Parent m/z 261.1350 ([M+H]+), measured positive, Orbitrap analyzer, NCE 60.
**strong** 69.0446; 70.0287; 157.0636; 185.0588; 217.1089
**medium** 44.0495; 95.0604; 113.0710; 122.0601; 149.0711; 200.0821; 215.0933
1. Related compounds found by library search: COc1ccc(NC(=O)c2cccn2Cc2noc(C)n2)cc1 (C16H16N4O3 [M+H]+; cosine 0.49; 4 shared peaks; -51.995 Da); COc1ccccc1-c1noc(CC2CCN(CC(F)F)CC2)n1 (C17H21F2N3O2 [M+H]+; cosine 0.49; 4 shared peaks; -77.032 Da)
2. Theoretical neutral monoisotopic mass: 260.1273
3. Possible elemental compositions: C13H16N4O2 (+1.5 ppm), C8H19F3N4S (-2.0 ppm), C10H20ClF3N2 (+3.9 ppm); 7 CHNOPSFCl formulas within 5 ppm
4. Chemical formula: C13H16N4O2
5. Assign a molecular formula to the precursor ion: C13H17N4O2+
6. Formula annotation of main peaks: 217.1089 C11H13N4O+, 157.0636 C9H7N3+, 44.0495 C2H6N+
7. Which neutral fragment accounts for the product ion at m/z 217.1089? C2H4O
8. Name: Cardiogenol C
9. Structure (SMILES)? C(O)CNc1ccnc(Nc2ccc(OC)cc2)n1
